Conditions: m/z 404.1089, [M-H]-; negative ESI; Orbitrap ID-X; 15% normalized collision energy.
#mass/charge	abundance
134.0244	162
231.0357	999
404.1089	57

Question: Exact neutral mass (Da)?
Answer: 405.1147
Question: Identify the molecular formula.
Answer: C22H19N3O3S
Question: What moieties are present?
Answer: amide; benzene ring; thiophene
Question: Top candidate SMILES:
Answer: Cc1ccccc1-c1nnc(COc2ccc(NC(=O)Cc3cccs3)cc2)o1
Question: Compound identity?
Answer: N-(4-{[5-(2-METHYLPHENYL)-1,3,4-OXADIAZOL-2-YL]METHOXY}PHENYL)-2-(THIOPHEN-2-YL)ACETAMIDE
